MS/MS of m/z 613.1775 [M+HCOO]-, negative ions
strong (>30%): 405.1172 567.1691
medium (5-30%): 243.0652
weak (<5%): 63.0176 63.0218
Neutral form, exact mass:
568.1792
Give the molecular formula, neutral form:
C26H32O14
Anyone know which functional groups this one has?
phenol, alcohol, glycoside, benzene ring
Output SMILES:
OCC1OC(Oc2cc(O)cc(C=Cc3ccc(OC4OC(CO)C(O)C(O)C4O)cc3O)c2)C(O)C(O)C1O
Compound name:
Mulberroside A
What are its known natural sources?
Morus alba, Morus nigra and others
MS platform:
Orbitrap ID-X
CE:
NCE 20
